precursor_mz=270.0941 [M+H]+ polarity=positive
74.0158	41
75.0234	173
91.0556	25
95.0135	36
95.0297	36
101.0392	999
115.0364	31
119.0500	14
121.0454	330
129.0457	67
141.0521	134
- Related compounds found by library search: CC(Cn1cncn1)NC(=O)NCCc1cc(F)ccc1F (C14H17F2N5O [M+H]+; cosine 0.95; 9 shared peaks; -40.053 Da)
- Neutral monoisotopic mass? 269.0863
- Which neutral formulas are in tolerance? C13H13F2NO3 (+1.8 ppm), C13H16FNO2S (-6.5 ppm), C6H10F3N7O2 (+7.5 ppm); 22 CHNOPSFCl formulas within 10 ppm
- Which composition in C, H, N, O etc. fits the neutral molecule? C13H13F2NO3
- What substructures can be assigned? carboxylic acid; amide; benzene ring; aryl fluoride
- Translate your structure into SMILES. O=C(O)C1(C(=O)NCCc2c(F)cccc2F)CC1
- MS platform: Bruker timsTOF Pro 2
- Energy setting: 60 eV
- CCS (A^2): 154.5
